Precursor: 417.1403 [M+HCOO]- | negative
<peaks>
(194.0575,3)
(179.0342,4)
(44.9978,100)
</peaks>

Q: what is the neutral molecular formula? C17H24O9. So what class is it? Carbohydrates and carbohydrate conjugates. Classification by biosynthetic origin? Terpenoids; Monoterpenoids; Menthane monoterpenoids. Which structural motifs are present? alcohol, methoxy, glycoside, benzene ring. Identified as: Syringin. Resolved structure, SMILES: O(C)c1cc(C=CCO)cc(OC)c1OC1OC(CO)C(O)C(O)C1O. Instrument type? Orbitrap ID-X. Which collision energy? 60% (normalized).
